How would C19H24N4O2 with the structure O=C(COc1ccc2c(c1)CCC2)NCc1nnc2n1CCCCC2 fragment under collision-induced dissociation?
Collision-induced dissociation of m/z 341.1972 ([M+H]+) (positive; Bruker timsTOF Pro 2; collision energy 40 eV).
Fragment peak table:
• 150.103 → 100 (C8H12N3+)
• 165.114 → 51 (C8H13N4+)
• 179.130 → 16 (C9H15N4+)
• 167.130 → 14 (C8H15N4+)
• 178.098 → 9 (C9H12N3O+)
• 147.081 → 9 (C10H11O+)
• 138.103 → 8 (C7H12N3+)
• 208.133 → 6
• 177.091 → 6 (C11H13O2+)
• 117.071 → 6 (C9H9+)
• 119.086 → 6 (C9H11+)
• 341.197 → 5 (C19H25N4O2+)
• 91.055 → 3 (C7H7+)
• 136.087 → 3 (C7H10N3+)
• 96.056 → 3 (C4H6N3+)
• 207.125 → 3 (C10H15N4O+)
CCS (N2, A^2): 182.5
